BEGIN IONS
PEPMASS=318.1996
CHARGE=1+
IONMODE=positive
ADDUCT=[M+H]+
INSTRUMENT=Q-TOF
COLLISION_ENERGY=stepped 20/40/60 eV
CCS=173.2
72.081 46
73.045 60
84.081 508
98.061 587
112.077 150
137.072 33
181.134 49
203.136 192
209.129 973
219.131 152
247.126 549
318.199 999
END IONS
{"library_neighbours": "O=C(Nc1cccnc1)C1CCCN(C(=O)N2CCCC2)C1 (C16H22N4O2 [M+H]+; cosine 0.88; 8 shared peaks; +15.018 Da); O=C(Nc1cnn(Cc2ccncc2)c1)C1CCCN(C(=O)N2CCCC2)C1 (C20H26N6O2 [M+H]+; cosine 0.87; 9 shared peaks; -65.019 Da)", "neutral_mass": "317.1915", "candidate_formulas": "C12H26F3N3O3 (-1.0 ppm), C15H25F2N3O2 (+2.6 ppm), C15H28FN3OS (-4.4 ppm), C8H22F3N9O (+7.5 ppm); 16 CHNOPSFCl formulas within 10 ppm", "formula": "C15H25F2N3O2", "rdbe": "4", "smiles": "CCC(NC(=O)C1CCCN(C(=O)N2CCCC2)C1)C(F)F"}
